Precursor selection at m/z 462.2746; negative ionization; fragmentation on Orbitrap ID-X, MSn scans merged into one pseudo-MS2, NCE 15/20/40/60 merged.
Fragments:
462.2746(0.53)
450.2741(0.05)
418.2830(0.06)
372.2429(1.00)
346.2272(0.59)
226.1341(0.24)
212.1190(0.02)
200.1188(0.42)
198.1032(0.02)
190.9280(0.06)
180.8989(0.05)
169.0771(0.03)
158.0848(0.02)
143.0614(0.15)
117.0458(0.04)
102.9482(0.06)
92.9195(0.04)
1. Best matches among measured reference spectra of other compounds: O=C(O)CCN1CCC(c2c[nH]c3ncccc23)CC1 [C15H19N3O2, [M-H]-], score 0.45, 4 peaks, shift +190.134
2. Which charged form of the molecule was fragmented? [M-H]-
3. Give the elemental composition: C28H37N3O3
4. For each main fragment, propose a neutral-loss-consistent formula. 450.2741 C27H36N3O3-; 372.2429 C25H30N3-; 346.2272 C23H28N3-; 226.1341 C14H16N3-; 200.1188 C12H14N3-; 169.0771 C11H9N2-; 143.0614 C9H7N2-; 117.0458 C7H5N2-
5. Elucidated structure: CCOCCn1c(C2CCN(CCc3ccc(C(C)(C)C(=O)O)cc3)CC2)nc2ccccc21
6. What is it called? Bilastine
